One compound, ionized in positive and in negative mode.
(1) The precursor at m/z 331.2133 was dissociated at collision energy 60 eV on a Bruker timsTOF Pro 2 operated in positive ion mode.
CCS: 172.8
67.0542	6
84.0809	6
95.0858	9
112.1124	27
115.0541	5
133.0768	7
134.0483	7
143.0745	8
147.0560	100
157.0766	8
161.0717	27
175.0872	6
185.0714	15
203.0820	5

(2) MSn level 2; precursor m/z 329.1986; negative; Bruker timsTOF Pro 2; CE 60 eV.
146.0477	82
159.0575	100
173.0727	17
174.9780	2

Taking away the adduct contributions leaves 330.2060 from 331.2133 as [M+H]+, 330.2059 from 329.1986 as [M-H]-.
Molecular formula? C18H26N4O2
Assigned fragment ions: from the [M+H]+ precursor, 185.0714 C11H9N2O+, 161.0717 C9H9N2O+, 147.0560 C8H7N2O+, 112.1124 C7H14N+, 95.0858 C7H11+
Resolved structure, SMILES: CC1CCCN(C(=O)CCCc2ccc3[nH]c(=O)[nH]c3c2)C1CN
Which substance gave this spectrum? 5-{4-[2-(aminomethyl)-3-methylpiperidin-1-yl]-4-oxobutyl}-2,3-dihydro-1H-1,3-benzodiazol-2-one
